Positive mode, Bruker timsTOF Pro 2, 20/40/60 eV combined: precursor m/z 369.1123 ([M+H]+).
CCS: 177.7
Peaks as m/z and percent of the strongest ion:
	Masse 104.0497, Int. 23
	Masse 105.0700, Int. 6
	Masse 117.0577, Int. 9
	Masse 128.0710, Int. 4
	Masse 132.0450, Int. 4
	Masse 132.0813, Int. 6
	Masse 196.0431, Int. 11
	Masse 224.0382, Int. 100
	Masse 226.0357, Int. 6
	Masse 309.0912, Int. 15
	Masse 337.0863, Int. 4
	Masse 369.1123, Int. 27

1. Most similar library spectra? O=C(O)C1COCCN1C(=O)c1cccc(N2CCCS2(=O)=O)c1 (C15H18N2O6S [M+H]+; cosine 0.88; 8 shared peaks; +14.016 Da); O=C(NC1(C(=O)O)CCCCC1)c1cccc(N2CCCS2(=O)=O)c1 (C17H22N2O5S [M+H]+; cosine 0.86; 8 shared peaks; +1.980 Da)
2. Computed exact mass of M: 368.1042
3. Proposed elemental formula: C16H20N2O6S
4. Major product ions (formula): 309.0912 C14H17N2O4S+, 224.0382 C10H10NO3S+, 196.0431 C9H10NO2S+, 117.0577 C8H7N+, 104.0497 C7H6N+
5. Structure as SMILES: COC(=O)C1CC(O)CN1C(=O)c1cccc(N2CCCS2(=O)=O)c1
